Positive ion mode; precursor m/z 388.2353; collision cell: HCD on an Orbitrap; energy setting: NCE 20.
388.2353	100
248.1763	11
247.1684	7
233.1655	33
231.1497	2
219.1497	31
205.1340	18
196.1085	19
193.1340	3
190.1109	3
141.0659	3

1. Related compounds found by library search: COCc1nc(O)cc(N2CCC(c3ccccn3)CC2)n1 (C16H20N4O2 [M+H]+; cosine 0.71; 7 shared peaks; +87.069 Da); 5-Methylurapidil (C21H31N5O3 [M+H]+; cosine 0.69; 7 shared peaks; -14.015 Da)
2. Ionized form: [M+H]+
3. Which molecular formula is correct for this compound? C20H29N5O3
4. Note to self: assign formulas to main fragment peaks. 248.1763 C14H22N3O+; 233.1655 C14H21N2O+; 219.1497 C13H19N2O+; 205.1340 C12H17N2O+; 196.1085 C9H14N3O2+
5. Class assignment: Piperazines
6. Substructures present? methoxy; tertiary amine; aniline nitrogen; benzene ring; piperazine; pyrimidine
7. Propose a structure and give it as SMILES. COc1ccccc1N1CCN(CCCNc2cc(=O)n(C)c(=O)n2C)CC1
8. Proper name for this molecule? urapidil
